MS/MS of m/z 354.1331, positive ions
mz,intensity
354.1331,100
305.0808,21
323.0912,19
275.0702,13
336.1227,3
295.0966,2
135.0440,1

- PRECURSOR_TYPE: [M+H]+
- Best-fit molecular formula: C20H19NO5
- Annotated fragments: 336.1227 C20H18NO4+; 323.0912 C19H15O5+; 305.0808 C19H13O4+; 275.0702 C18H11O3+
- Which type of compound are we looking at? Benzophenanthridine alkaloids / Hexahydrobenzophenanthridine alkaloids
- Functional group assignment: alcohol; tertiary amine; benzene ring
- Give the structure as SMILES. CN1Cc2c(ccc3c2OCO3)C2C(O)Cc3cc4c(cc3C21)OCO4
- So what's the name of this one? Chelidonine
- source_family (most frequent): Papaveraceae
- Instrument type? Orbitrap ID-X
- Which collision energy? NCE 20
